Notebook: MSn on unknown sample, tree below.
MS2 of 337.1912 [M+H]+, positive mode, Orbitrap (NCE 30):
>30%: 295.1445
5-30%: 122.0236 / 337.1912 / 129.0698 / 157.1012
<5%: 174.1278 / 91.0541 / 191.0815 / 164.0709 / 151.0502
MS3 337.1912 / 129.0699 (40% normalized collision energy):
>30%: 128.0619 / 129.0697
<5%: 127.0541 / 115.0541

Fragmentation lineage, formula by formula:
C21H25N2O2+, minus C11H16N2O2 gives C10H9+
So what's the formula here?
C21H24N2O2
Propose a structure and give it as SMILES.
CC(C)Oc1ccc(C(=O)N2CC3(CC(c4ccccc4)C3)C2)cn1
Identity:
6-phenyl-2-[6-(propan-2-yloxy)pyridine-3-carbonyl]-2-azaspiro[3.3]heptane
